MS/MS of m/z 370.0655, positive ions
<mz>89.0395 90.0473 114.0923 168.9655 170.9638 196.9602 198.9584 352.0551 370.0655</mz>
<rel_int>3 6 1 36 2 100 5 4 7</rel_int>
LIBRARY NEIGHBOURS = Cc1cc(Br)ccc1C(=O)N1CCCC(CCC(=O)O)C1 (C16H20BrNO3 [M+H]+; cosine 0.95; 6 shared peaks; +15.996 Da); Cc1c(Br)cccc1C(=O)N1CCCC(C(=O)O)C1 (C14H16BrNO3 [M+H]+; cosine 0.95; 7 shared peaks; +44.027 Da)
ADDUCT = [M+H]+
FORMULA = C16H20BrNO4
FRAGMENTS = 196.9602 C8H6BrO+, 168.9655 C7H6Br+, 90.0473 C7H6+
SMILES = Cc1c(Br)cccc1C(=O)N(CCC(=O)O)C1CCOCC1
INSTRUMENT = Bruker timsTOF Pro 2
COLLISION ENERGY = 20/40/60 eV combined
CCS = 174.1
